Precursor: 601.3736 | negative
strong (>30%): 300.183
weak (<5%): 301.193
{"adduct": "[2M-H]-", "formula": "C16H23N5O", "fragments": "300.183 C16H22N5O-", "instrument": "Bruker timsTOF Pro 2", "collision_energy": "40 eV"}
